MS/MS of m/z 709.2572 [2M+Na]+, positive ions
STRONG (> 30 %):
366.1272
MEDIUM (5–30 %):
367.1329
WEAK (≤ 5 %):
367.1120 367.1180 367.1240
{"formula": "C18H21N3O2S", "instrument": "Bruker timsTOF Pro 2", "collision_energy": "20 eV", "ccs": "258.6"}
